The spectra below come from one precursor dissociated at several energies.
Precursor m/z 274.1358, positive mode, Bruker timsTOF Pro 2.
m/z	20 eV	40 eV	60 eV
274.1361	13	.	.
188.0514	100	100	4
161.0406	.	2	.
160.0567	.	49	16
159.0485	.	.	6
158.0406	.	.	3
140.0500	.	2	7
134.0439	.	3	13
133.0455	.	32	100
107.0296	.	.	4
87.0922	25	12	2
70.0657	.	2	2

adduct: [M+H]+
formula: C15H16FN3O
smiles: NC1CCN(C(=O)c2c[nH]cc2-c2ccc(F)cc2)C1
